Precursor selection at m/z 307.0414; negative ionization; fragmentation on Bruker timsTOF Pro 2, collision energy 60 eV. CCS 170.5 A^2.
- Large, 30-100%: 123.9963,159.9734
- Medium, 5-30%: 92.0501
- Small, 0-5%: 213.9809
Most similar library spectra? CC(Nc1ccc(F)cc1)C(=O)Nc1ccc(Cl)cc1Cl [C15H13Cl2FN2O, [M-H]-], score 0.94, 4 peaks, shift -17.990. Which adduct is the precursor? [M-H]-. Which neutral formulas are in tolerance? C15H14Cl2N2O (+1.2 ppm), C9H8F4N6S (+6.3 ppm), C16H6F2N4O (-7.4 ppm); 86 CHNOPSFCl formulas within 10 ppm. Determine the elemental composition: C15H14Cl2N2O. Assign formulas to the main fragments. 159.9734 C6H4Cl2N-, 123.9963 C6H3ClN-, 92.0501 C6H6N-. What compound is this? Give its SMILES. CC(Nc1ccccc1)C(=O)Nc1ccc(Cl)cc1Cl.
